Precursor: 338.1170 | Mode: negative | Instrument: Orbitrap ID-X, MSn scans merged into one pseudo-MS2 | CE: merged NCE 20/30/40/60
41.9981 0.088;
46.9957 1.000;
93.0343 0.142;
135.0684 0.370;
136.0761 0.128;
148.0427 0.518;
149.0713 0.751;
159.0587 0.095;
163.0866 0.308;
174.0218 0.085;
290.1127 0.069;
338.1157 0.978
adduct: [M-H]-
candidate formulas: C9H22N7O3PS (+0.1 ppm), C10H21F4N3O3S (+0.9 ppm), C13H23FNO6P (-1.3 ppm), C13H23F2N3OS2 (-2.3 ppm), C15H21N3O4S (-3.0 ppm); 30 CHNOPSFCl formulas within 5 ppm
formula: C15H21N3O4S
fragments: 149.0713 C8H9N2O-; 148.0427 C5H10NO2S-; 46.9957 CH3S-
diagnostic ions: 41.9981 = cyanate
smiles: CSCCC(NC(=O)Cn1nc2c(cc1=O)CCCC2)C(=O)O
